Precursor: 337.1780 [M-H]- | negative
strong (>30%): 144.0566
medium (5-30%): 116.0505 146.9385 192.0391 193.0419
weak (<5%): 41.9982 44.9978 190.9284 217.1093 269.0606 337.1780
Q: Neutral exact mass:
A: 338.1855
Q: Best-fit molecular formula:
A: C18H22N6O
Q: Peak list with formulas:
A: 217.1093 C11H13N4O-, 144.0566 C8H6N3-
Q: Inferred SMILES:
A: Cc1c(C(=O)NCCn2cc(-c3ccccc3)nn2)cnn1C(C)C
Q: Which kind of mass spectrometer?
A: Orbitrap ID-X
Q: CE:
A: NCE 20
